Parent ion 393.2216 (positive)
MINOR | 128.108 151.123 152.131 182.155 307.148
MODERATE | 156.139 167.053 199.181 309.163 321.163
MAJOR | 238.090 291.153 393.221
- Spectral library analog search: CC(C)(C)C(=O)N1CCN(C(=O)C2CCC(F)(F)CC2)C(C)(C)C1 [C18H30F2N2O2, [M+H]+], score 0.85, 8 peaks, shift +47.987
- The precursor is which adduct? [M+H]+
- Neutral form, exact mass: 392.2134
- Formulas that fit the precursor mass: C21H32N2O3S (+2.4 ppm), C16H33ClN6OS (+4.6 ppm), C10H30ClFN10O3 (-8.1 ppm), C18H34Cl2N4O (+8.6 ppm); 60 CHNOPSFCl formulas within 10 ppm
- Formula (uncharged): C21H32N2O3S
- Give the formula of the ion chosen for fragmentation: C21H33N2O3S+
- Key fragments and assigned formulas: 321.163 C17H25N2O2S+, 309.163 C16H25N2O2S+, 307.148 C16H23N2O2S+, 291.153 C16H23N2OS+, 238.090 C12H16NO2S+, 199.181 C11H23N2O+, 167.053 C9H11OS+, 156.139 C9H18NO+
- Please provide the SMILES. COc1ccc(SC(C)C(=O)N2CCN(C(=O)C(C)(C)C)CC2(C)C)cc1
- Instrument: Bruker timsTOF Pro 2
- Which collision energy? 20 eV
- CCS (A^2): 192.7
